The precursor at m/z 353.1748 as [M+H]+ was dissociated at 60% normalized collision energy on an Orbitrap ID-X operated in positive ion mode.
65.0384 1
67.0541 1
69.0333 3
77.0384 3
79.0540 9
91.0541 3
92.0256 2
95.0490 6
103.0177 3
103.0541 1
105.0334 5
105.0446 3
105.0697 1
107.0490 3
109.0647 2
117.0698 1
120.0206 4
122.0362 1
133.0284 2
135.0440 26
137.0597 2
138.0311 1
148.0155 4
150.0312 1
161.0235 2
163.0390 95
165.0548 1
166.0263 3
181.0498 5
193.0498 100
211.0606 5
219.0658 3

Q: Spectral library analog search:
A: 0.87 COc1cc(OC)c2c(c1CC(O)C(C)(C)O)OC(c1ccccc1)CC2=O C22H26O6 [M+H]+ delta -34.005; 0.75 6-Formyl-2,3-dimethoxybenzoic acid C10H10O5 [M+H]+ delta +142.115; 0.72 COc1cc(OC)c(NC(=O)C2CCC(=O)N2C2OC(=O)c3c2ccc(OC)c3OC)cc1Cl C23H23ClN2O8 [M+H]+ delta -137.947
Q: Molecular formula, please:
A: C22H24O4
Q: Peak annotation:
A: 193.0498 C10H9O4+, 163.0390 C9H7O3+, 135.0440 C8H7O2+
Q: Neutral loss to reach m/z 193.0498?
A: C12H16
Q: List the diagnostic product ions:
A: 135.0440 = methylenedioxybenzyl or methoxybenzoyl; 107.0490 = hydroxybenzyl; 105.0334 = benzoyl; 91.0541 = benzyl/tropylium
Q: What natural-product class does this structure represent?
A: Shikimates and Phenylpropanoids / Flavonoids / Flavanones
Q: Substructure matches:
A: ketone; methoxy; benzene ring; prenyl
Q: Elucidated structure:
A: COc1cc(OC)c2c(c1CC=C(C)C)OC(c1ccccc1)CC2=O
Q: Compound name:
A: candidone
Q: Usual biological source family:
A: Fabaceae
